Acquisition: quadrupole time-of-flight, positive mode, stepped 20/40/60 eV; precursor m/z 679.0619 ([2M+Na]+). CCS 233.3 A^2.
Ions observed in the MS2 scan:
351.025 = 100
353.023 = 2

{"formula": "C13H13FN2O3S2", "precursor_ion": "C26H26F2N4NaO6S4+"}
